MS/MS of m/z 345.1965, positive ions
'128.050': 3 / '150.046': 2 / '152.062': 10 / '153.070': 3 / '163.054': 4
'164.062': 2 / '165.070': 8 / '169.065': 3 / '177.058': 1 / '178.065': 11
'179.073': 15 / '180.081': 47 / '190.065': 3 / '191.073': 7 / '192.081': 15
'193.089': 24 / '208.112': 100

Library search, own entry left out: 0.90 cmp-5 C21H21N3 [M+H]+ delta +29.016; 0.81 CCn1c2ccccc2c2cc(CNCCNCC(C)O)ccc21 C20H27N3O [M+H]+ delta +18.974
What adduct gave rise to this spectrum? [M+H]+
MONOISOTOPIC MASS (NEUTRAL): 344.1889
Best-fit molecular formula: C23H24N2O
Rings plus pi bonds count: 13
Identify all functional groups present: methoxy, secondary amine, benzene ring, indole
Canonical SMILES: CCn1c2ccccc2c2cc(CNCc3ccccc3OC)ccc21
So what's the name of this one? HLCL-61
Instrument: Orbitrap ID-X, MSn scans merged into one pseudo-MS2
CE: NCE 15/20/40/60 merged
